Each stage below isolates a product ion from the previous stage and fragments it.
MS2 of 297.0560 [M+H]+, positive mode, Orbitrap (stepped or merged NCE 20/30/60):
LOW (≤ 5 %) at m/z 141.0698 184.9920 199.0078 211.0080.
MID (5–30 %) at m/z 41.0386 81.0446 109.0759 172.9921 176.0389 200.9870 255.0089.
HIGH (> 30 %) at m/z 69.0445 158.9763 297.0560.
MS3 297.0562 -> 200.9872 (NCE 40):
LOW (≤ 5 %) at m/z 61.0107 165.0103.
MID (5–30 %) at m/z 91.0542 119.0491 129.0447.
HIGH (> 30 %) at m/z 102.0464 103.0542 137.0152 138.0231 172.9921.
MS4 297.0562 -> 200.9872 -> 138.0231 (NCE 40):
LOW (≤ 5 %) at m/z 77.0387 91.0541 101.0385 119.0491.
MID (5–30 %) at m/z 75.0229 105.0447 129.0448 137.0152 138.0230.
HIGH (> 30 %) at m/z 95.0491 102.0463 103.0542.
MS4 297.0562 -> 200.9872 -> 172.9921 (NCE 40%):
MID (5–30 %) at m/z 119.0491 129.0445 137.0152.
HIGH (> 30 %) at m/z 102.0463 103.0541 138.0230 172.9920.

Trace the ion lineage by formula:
C14H15Cl2N2O+ -(C5H8N2)-> C9H7Cl2O+ -(CClO)-> C8H7Cl+
C14H15Cl2N2O+ -(C5H8N2)-> C9H7Cl2O+ -(CO)-> C8H7Cl2+
Formula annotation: C14H14Cl2N2O
Library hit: Enilconazole
Putative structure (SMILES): C=CCOC(Cn1ccnc1)c1ccc(Cl)cc1Cl
Organisms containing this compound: Ganoderma lucidum
